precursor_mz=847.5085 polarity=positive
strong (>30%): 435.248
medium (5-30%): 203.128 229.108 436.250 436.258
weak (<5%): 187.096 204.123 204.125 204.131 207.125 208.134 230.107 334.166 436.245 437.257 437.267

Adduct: [2M+Na]+
Formula: C22H32N6O2
Groups: amide; urea; benzene ring
Smiles: n12c(nnc1CCNC(=O)NC(C(=O)N(CC)CC)c1ccccc1)CCCCC2
Name: N,N-diethyl-2-phenyl-2-{[(2-{5H,6H,7H,8H,9H-[1,2,4]triazolo[4,3-a]azepin-3-yl}ethyl)carbamoyl]amino}acetamide
Instrument: Bruker timsTOF Pro 2
Collision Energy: 60 eV
Ccs: 277.7
